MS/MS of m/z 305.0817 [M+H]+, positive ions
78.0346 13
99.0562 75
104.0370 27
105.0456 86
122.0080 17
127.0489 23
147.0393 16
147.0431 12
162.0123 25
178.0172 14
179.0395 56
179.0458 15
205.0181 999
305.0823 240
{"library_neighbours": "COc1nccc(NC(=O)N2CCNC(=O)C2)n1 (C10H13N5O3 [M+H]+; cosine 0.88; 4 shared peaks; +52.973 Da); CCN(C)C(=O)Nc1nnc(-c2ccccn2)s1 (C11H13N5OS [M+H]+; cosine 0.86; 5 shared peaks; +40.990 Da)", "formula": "C12H12N6O2S", "smiles": "O=C1CN(C(=O)Nc2nnc(-c3ccccn3)s2)CCN1", "instrument": "Bruker timsTOF Pro 2", "collision_energy": "20/40/60 eV combined", "ccs": "135.0"}
